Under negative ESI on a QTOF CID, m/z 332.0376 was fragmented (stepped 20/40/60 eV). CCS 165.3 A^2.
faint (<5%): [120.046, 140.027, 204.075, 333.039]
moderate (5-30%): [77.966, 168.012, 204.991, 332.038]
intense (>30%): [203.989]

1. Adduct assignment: [M-H]-
2. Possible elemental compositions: C14H11F4NO2S (+0.6 ppm), C13H16ClNO5S (+3.3 ppm), C12H16NO6PS (+3.8 ppm), C11H19Cl2FNO3P (-4.5 ppm), C12H17ClN3O2PS (-5.7 ppm); 87 CHNOPSFCl formulas within 10 ppm
3. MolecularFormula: C13H16ClNO5S
4. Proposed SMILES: O=S(=O)(NC1(CC(=O)O)CCOC1)c1c(C)cccc1Cl
